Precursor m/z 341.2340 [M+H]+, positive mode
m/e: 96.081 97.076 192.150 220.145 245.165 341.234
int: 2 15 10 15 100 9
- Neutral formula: C20H28N4O
- Which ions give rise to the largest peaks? 245.165 C15H21N2O+, 220.145 C12H18N3O+, 192.150 C11H18N3+, 97.076 C5H9N2+
- Calculate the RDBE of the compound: 9
- SMILES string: CCn1ccnc1C1CCCCN1CC(=O)NCc1ccc(C)cc1
- Can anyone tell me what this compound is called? 2-[2-(1-ethyl-1H-imidazol-2-yl)piperidin-1-yl]-N-[(4-methylphenyl)methyl]acetamide
- Which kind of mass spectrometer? Bruker timsTOF Pro 2
- Which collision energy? 20 eV
- Collision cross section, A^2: 190.5
